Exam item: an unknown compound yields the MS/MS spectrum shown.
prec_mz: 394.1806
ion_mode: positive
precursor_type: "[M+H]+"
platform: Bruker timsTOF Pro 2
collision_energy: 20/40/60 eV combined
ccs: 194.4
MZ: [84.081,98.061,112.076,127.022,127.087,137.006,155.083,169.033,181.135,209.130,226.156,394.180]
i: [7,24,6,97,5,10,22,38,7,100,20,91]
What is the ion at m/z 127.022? C6H7OS+
Anyone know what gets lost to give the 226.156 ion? C8H8O2S
Suggest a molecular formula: C19H27N3O4S
Degrees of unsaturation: 8
Name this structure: methyl 3-{[1-(pyrrolidine-1-carbonyl)piperidin-3-yl]formamido}-3-(thiophen-2-yl)propanoate
Connectivity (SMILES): C1CCCN1C(=O)N1CCCC(C(=O)NC(CC(=O)OC)c2cccs2)C1
